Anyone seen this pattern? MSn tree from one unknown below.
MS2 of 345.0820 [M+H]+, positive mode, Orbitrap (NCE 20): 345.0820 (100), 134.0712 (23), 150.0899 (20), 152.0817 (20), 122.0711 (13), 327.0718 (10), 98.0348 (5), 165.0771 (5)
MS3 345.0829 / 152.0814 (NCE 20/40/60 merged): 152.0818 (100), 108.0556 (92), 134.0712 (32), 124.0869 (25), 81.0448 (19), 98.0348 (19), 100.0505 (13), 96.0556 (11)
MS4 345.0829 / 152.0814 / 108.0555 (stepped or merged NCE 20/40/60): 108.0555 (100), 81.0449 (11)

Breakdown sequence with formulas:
C13H15F2N4O3S+, minus C6H5F2NO2S gives C7H10N3O+, minus C2H4O gives C5H6N3+
{"formula": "C13H14F2N4O3S", "smiles": "O=S(=O)(NCC1CCC(c2ncn[nH]2)O1)c1ccc(F)cc1F"}
